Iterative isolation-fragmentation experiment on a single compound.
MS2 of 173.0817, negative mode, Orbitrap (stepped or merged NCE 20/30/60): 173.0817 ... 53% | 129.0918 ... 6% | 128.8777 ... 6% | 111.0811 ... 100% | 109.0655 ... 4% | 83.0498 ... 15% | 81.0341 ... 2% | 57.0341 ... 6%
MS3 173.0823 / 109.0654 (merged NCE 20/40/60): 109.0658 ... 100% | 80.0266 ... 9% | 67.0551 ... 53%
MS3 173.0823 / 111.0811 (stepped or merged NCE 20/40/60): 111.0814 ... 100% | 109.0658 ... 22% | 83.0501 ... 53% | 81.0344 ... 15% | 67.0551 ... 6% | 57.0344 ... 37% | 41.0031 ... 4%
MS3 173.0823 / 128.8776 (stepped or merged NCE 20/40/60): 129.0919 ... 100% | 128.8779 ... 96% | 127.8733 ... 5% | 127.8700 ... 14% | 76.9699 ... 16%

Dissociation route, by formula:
C8H13O4-, minus CH4O3 gives C7H9O-
C8H13O4-, minus CH2O3 gives C7H11O-
ADDUCT	[M-H]-
FORMULA	C8H14O4
CLASS	Lipids and lipid-like molecules > Fatty Acyls > Fatty acids and conjugates
SMILES	O=C(O)CCCCCCC(=O)O
NAME	Octanedioic acid
REPORTED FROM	Stellaria dichotoma, Rhodiola sacra, among others
